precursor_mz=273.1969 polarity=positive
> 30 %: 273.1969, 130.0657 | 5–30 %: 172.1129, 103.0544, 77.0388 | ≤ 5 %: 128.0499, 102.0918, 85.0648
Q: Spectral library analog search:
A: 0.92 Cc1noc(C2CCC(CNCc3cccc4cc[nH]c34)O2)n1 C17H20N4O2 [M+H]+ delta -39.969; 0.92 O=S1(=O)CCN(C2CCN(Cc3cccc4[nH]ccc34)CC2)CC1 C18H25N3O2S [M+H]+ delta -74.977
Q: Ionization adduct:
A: [M+H]+
Q: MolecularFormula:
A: C17H24N2O
Q: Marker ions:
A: 130.0657 = indolylmethyl (quinolinium); 77.0388 = phenyl
Q: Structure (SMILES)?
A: CC(CCc1c[nH]c2ccccc12)NC1CCCOC1
Q: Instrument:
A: Bruker timsTOF Pro 2
Q: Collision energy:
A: 20/40/60 eV combined
Q: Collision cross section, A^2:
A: 159.3
